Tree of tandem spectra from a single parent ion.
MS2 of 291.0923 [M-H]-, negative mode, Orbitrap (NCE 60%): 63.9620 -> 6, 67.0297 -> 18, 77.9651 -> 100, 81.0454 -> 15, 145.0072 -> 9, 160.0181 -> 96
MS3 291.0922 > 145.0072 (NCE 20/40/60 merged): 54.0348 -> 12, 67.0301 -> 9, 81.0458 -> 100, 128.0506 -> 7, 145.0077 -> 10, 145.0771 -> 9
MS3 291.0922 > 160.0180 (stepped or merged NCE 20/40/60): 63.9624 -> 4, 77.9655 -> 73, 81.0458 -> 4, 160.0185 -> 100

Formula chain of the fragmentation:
C13H15N4O2S- -(C9H10N2)-> C4H5N2O2S-
C13H15N4O2S- -(C9H9N)-> C4H6N3O2S-
Elemental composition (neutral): C13H16N4O2S. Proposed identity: N-[(1R,2R)-1-amino-2,3-dihydro-1H-inden-2-yl]-1-methyl-1H-imidazole-4-sulfonamide. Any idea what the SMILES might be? Cn1cnc(S(=O)(=O)NC2Cc3ccccc3C2N)c1.
